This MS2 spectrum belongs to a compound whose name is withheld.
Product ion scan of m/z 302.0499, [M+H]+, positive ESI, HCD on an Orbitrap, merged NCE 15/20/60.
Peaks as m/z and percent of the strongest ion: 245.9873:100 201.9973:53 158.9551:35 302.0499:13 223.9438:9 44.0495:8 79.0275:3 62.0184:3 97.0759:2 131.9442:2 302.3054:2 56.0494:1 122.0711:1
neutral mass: 301.0426
formula: C11H16BrN3O2
rdbe: 5
groups: carbamate; imidazole; aryl bromide
smiles: CC(C)(C)OC(=O)N1CCn2cnc(Br)c2C1
